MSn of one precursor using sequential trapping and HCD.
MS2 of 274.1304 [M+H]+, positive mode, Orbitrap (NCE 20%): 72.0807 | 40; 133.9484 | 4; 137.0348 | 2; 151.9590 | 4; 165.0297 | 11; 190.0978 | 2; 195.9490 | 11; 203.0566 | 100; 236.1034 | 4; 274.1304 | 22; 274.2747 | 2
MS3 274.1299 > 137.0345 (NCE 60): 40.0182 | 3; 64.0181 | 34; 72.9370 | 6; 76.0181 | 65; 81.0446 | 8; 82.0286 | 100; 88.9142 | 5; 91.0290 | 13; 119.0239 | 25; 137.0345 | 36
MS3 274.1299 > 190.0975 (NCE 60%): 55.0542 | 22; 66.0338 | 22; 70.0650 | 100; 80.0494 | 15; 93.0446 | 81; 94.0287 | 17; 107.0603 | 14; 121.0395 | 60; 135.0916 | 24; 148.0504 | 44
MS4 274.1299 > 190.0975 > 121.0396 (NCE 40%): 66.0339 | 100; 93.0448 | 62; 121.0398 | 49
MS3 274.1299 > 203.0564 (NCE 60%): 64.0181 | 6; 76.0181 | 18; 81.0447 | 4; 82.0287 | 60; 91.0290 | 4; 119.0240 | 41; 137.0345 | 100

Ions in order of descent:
C13H16N5O2+ -(C3H4N2O)-> C10H12N3O+ -(C4H7N)-> C6H5N2O+
C13H16N5O2+ -(C4H9N)-> C9H7N4O2+
Top-ranked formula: C13H15N5O2. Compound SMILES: Cc1noc(-c2ccc(NC(=O)N3CCCC3)cn2)n1.
